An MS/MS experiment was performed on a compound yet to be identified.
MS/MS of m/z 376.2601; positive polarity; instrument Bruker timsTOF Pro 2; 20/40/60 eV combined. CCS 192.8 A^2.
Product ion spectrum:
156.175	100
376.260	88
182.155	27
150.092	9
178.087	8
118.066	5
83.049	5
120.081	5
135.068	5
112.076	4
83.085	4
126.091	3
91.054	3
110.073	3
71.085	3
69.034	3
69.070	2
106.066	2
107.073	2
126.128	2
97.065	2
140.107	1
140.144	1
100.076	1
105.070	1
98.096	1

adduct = [M+H]+
neutral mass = 375.2522
precursor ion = C21H34N3O3+
fragments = 182.155 C11H20NO+; 178.087 C10H12NO2+; 156.175 C10H22N+; 150.092 C9H12NO+; 135.068 C8H9NO+; 120.081 C8H10N+; 118.066 C8H8N+; 83.049 C5H7O+
diagnostic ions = 91.054 = benzyl/tropylium
formula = C21H33N3O3
rdbe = 7
groups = amide, methoxy, urea, benzene ring
smiles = COCC(=O)Nc1cccc(CNC(=O)N2CCC(C)(C)CC(C)(C)C2)c1
